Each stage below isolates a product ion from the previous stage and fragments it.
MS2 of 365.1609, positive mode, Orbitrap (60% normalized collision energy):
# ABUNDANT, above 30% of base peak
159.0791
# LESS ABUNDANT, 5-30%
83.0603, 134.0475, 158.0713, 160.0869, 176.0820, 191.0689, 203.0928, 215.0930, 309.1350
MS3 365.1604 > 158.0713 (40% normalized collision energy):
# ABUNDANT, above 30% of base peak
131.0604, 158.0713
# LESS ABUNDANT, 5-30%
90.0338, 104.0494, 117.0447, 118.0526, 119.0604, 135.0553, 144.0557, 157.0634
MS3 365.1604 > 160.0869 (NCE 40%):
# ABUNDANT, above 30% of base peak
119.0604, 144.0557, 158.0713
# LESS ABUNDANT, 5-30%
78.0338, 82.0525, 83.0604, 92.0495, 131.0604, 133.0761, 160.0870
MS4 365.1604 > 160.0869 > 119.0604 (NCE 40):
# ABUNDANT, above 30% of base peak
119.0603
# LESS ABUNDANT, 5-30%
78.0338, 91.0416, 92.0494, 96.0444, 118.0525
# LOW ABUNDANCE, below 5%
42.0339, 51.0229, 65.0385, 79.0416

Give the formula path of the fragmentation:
C20H21N4O3+ -(C11H13NO3)-> C9H8N3+
C20H21N4O3+ -(C11H11NO3)-> C9H10N3+ -(C2H3N)-> C7H7N2+
adduct: [M+H]+
formula: C20H20N4O3
smiles: c1(C(=O)NCCc2ccc3c(c2)OCCO3)cc(-n2ccnc2C)ccn1
